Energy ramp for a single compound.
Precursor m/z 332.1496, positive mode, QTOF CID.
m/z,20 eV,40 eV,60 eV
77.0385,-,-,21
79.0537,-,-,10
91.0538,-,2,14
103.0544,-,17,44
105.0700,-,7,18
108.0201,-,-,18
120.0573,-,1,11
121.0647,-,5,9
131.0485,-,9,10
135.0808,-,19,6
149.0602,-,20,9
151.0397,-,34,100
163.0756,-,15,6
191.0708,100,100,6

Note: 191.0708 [C11H11O3+] is the top peak at low CE, replaced by 151.0397 [C8H7O3+] once the energy is high.
What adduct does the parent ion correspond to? [M+H-NH3]+. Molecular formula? C18H24N2O5. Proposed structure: COCC1(C(N)=O)CCCN1C(=O)c1ccc(OC2CC2)cc1OC.
